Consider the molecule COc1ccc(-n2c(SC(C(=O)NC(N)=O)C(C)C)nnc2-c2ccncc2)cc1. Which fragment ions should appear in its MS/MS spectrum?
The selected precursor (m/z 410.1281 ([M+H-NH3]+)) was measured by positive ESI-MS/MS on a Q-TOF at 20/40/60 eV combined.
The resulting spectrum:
abundant, >30%: 410.1286	367.1233	339.1288	285.0802	284.0740	283.0657. less abundant, 5-30%: 368.1222	367.1113	210.0660	121.0512. low abundance, <5%: 341.1246	325.0750	269.0502	139.0224	105.0455	93.0331.
